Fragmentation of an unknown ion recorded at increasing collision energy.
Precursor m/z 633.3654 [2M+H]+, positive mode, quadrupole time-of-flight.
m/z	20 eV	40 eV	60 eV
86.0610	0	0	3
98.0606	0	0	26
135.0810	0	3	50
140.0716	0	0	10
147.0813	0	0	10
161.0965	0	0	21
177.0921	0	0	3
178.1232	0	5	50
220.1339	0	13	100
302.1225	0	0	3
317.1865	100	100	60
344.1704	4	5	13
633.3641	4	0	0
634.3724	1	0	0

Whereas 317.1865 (C18H25N2O3+) is the most intense fragment under gentle conditions, 220.1339 (C13H18NO2+) prevails under harsh ones.
List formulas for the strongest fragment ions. 317.1865 C18H25N2O3+, 220.1339 C13H18NO2+, 178.1232 C11H16NO+, 161.0965 C11H13O+, 147.0813 C10H11O+, 135.0810 C9H11O+, 98.0606 C5H8NO+
Empirical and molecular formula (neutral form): C18H24N2O3
Inferred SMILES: COc1ccc2c(c1)N(C(=O)CC1CCCC(=O)N1)CCCC2
Name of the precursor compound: 6-[2-(8-methoxy-2,3,4,5-tetrahydro-1H-1-benzazepin-1-yl)-2-oxoethyl]piperidin-2-one
